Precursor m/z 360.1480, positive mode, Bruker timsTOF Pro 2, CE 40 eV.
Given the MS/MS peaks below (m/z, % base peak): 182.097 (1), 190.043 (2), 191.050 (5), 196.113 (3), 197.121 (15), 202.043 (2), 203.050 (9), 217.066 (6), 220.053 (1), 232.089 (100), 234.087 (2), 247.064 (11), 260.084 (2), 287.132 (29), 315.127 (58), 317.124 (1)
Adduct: [M+H]+
Formula: C19H22ClN3O2
Smiles: CCC(CC)(NC(=O)c1cc(C2CC2)nc2ccc(Cl)cc12)C(N)=O
